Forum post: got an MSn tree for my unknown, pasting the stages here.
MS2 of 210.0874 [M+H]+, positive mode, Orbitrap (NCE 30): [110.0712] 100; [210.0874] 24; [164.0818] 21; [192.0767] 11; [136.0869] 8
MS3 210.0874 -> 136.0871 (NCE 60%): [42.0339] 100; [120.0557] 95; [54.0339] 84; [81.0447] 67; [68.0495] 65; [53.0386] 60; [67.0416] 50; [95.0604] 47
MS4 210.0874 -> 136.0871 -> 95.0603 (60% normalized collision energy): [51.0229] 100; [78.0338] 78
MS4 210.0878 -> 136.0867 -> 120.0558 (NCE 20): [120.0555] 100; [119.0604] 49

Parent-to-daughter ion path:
C9H12N3O3+ -(C2H2O3)-> C7H10N3+ -(C2H3N)-> C5H7N2+
C9H12N3O3+ -(C2H2O3)-> C7H10N3+ -(CH4)-> C6H6N3+
Give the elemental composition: C9H11N3O3. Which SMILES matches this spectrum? Cn1ccc(N2CC(C(=O)O)CC2=O)n1.
